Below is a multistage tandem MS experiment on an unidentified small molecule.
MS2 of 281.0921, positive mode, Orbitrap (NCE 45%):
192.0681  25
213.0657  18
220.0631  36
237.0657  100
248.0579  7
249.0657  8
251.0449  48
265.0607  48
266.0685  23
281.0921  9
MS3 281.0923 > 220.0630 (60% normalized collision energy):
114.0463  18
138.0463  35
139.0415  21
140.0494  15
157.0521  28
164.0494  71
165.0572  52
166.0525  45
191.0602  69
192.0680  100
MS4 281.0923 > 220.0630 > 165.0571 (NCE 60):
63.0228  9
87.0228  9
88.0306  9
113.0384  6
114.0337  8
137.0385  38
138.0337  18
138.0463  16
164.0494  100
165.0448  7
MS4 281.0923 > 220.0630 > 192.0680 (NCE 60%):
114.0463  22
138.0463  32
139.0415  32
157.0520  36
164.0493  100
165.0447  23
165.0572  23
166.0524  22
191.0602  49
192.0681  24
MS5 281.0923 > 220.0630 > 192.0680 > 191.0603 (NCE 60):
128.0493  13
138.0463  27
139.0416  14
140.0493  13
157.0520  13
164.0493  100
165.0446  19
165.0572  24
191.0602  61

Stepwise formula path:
C16H13N2O3+ -(C2H5O2)-> C14H8N2O+ -(C2HNO)-> C12H7N+
C16H13N2O3+ -(C2H5O2)-> C14H8N2O+ -(CO)-> C13H8N2+ -(H)-> C13H7N2+
{"adduct": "[M+H]+", "formula": "C16H12N2O3", "class": "Indolonaphthyridine alkaloids", "np_class": "Alkaloids / Tryptophan alkaloids / Carboline alkaloids", "smiles": "COc1c(OC)c2nccc3c4ccccc4n(c1=O)c23", "name": "4,5-DIMETHOXYCANTHIN-6-ONE"}
